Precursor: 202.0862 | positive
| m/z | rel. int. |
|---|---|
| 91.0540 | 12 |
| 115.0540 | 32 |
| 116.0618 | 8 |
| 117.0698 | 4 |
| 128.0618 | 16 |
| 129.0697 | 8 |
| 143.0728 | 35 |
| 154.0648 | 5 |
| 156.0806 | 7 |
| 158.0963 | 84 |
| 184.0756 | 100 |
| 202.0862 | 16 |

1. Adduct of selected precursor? [M+H]+
2. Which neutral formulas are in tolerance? C12H11NO2 (-0.3 ppm), C5H11N7S (-3.7 ppm), C7H12ClN5 (+4.0 ppm), C7H14F3NS (-4.9 ppm); 5 CHNOPSFCl formulas within 5 ppm
3. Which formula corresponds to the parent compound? C12H11NO2
4. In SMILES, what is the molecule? Cn1ccc(C(=O)O)c1-c1ccccc1
5. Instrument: Orbitrap ID-X
6. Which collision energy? merged NCE 20/30/60
